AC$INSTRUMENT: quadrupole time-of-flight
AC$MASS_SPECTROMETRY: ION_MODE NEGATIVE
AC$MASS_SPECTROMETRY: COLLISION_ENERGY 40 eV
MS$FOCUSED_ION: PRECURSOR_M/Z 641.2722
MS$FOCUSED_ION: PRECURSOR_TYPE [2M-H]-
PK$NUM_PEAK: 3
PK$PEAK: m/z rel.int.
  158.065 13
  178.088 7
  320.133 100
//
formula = C17H23NO3S
name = 3-(2-methylphenyl)-3-[2-(thian-4-yl)acetamido]propanoic acid
smiles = Cc1ccccc1C(CC(=O)O)NC(=O)CC1CCSCC1
